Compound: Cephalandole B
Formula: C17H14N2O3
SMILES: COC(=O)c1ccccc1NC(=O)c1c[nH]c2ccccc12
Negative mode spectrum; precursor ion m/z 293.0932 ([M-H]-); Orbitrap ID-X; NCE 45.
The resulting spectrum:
MZ  Rel. Int.  annotation
150.0552  100  C8H8NO2-
116.0499  18  C8H6N-
120.0448  15  C7H6NO-
92.0499  11  C6H6N-
135.0318  10  C7H5NO2-
44.9976  9  CHO2-
132.0447  6  C8H6NO-
118.0291  4  C7H4NO-
